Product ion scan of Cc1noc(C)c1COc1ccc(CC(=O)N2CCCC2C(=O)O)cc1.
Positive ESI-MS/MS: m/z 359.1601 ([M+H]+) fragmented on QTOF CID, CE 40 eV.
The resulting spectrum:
{"msms": [[68.050, 8, "C4H6N+"], [70.066, 30, "C4H8N+"], [107.050, 23, "C7H7O+"], [110.061, 100, "C6H8NO+"], [116.071, 83, "C5H10NO2+"]]}
Collision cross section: 170.0
